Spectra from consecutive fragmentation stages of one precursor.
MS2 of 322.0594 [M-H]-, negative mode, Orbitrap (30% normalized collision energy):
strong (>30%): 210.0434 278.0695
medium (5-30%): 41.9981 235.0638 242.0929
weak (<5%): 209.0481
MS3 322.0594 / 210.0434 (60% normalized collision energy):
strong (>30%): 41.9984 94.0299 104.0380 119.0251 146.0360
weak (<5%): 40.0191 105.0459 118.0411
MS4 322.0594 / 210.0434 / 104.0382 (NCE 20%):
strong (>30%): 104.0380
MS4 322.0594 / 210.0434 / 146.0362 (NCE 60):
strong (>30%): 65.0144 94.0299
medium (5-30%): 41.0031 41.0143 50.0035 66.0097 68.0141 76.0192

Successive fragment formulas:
C14H13ClN3O4-, minus C5H4O3 gives C9H9ClN3O-, minus C3H5ClNO gives C6H4N2-
C14H13ClN3O4-, minus C5H4O3 gives C9H9ClN3O-, minus C2H5Cl gives C7H4N3O-
FORMULA: C14H14ClN3O4
SMILES: O=C1NCCN1c1cc(NC(=O)C2(C(=O)O)CC2)ccc1Cl
